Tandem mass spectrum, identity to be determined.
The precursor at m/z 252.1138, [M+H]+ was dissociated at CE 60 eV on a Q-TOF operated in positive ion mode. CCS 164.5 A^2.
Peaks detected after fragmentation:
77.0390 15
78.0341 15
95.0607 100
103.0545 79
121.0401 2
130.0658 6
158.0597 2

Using [M+H]+, the arithmetic 252.1138 - 1.0073 gives 251.1065 Da for M.
12 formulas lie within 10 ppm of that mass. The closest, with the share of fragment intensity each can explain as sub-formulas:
C7H15ClFN7 +1.5 ppm, 85%
C12H14FN3O2 -1.9 ppm, 100%
C15H13N3O +2.6 ppm, 100%
C8H10FN9 +8.8 ppm, 99%
Rather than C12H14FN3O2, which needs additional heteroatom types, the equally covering C15H13N3O is selected (+2.6 ppm, RDBE 11).
MS2 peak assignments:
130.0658 C9H8N+, loss of C6H6N2O
95.0607 C5H7N2+, loss of C10H7NO
78.0341 C5H4N+, loss of C10H10N2O
77.0390 C6H5+, loss of C9H9N3O; phenyl
Proposed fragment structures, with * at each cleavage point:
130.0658 *c1cc2ccc(C)cc2[nH]1
95.0607 *Nc1ccncc1
78.0341 *c1ccncc1
This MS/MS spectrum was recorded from Cc1ccc2cc(C(=O)Nc3ccncc3)[nH]c2c1, which has the formula C15H13N3O.
